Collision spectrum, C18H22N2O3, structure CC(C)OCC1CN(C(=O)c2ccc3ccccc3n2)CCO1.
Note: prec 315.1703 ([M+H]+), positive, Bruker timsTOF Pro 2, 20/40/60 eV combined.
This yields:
dominant, above 30% of base peak: 128.050 [C9H6N+]	315.171 [C18H23N2O3+] | intermediate, 5-30%: 100.076 [C5H10NO+]	101.039	273.124 [C15H17N2O3+] | minor, below 5%: 156.045 [C10H6NO+]	174.056	199.087 [C12H11N2O+]	255.113 [C15H15N2O2+]
CCS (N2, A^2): 170.0
